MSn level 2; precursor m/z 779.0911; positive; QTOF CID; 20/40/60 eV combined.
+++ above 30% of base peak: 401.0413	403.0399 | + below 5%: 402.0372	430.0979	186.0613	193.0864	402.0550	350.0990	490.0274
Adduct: [2M+Na]+
Neutral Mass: 378.0511
Formula: C14H12Cl2N8O
Precursor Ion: C28H24Cl4N16NaO2+
